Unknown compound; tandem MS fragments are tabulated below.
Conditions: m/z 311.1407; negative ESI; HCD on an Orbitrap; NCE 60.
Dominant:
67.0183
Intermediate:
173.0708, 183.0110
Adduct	[M-H]-
Formula	C18H20N2O3
Smiles	CC(C)C(=O)N1CCCc2ccc(NC(=O)c3ccco3)cc21
